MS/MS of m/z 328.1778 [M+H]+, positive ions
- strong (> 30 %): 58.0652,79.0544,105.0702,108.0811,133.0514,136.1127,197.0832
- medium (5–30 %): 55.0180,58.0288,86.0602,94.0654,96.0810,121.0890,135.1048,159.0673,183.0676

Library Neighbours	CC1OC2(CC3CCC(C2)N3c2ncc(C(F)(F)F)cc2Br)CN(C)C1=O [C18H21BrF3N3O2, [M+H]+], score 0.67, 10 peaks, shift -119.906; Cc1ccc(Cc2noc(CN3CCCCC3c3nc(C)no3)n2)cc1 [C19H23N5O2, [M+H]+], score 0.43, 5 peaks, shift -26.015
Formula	C17H21N5O2
Smiles	CC1OC2(CC3CCC(C2)N3c2nccnc2C#N)CN(C)C1=O
Instrument	Orbitrap ID-X
Collision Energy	NCE 60
